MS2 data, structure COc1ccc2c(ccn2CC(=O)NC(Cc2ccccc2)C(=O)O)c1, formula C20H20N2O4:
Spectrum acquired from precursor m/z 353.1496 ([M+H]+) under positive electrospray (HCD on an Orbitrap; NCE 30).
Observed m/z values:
intense [over 30%]: 160.0756
moderate [5 to 30%]: 216.0893
faint [up to 5%]: 307.1439, 215.0816
